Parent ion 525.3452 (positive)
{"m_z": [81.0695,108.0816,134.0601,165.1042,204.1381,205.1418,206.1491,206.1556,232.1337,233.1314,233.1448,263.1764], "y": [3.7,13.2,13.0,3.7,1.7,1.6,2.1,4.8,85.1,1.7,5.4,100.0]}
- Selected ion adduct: [2M+H]+
- Elemental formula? C15H22N2O2
- Assign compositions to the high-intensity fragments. 263.1764 C15H23N2O2+; 233.1448 C14H19NO2+; 232.1337 C14H18NO2+; 206.1556 C13H20NO+; 165.1042 C9H13N2O+; 134.0601 C8H8NO+; 108.0816 C7H10N+; 81.0695 C6H9+
- Inferred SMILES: CNC(=O)c1cccc(NC(=O)CCC(C)C)c1C
- Instrument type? Bruker timsTOF Pro 2
- Collision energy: 20/40/60 eV combined
- Collision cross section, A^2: 232.0
